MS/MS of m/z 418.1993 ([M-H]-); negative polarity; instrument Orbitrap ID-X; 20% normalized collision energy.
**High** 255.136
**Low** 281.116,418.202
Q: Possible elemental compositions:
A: C22H25N7O2 (-0.9 ppm), C19H34NO7P (-1.7 ppm), C14H32ClF2N7OS (+4.8 ppm); 58 CHNOPSFCl formulas within 5 ppm
Q: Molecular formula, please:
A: C22H25N7O2
Q: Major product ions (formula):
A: 281.116 C14H13N6O-, 255.136 C13H15N6-
Q: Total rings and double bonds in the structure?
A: 14
Q: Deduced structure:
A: c1cc(N2CCN(C(=O)Nc3ccccc3OCC)CC2)nnc1Nc1cccnc1
